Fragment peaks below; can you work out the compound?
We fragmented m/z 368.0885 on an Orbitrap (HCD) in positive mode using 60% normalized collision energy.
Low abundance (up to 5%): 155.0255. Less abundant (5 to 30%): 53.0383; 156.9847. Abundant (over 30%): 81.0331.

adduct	[M+H]+
formula	C18H19ClFNO2S
smiles	c1(C(=O)N2CCC(CSCc3ccco3)CC2)c(F)cccc1Cl
